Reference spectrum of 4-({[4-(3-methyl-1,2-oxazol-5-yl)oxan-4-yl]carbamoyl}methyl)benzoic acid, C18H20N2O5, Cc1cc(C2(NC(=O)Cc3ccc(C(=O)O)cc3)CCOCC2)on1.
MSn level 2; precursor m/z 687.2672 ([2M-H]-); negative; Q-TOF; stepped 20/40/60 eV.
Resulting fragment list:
strong (>30%): 343.1300 [C18H19N2O5-]
medium (5-30%): 181.0978 [C9H13N2O2-] 244.0973 [C14H14NO3-]
weak (<5%): 152.0707 [C8H10NO2-] 170.0971 [C12H12N-]
CCS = 272.9
